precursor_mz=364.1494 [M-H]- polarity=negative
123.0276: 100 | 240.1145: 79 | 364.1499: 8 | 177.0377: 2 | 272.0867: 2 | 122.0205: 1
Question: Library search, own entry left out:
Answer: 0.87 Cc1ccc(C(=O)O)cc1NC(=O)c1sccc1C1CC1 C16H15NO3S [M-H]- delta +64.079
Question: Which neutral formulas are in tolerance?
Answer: C21H23N3OS (+1.4 ppm), C16H23F4N3S (+4.9 ppm), C13H21F6N3O2 (+7.9 ppm); 68 CHNOPSFCl formulas within 10 ppm
Question: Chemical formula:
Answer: C21H23N3OS
Question: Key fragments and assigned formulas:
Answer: 240.1145 C14H14N3O-, 123.0276 C7H7S-
Question: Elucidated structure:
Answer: Cc1nn(-c2ccccc2)c(C)c1NC(=O)CCSCc1ccccc1
Question: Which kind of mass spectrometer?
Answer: Bruker timsTOF Pro 2
Question: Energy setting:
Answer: stepped 20/40/60 eV
Question: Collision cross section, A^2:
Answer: 196.1
